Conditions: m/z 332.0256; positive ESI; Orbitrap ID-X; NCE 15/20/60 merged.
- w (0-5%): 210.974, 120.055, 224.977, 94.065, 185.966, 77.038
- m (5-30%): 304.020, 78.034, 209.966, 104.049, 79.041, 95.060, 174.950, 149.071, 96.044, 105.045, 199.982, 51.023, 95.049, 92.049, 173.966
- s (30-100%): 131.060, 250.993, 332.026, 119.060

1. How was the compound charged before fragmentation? [M+H]+
2. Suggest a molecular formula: C12H10BrN7
3. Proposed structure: Brc1cnc(NCc2cn(-c3ccncc3)nn2)nc1
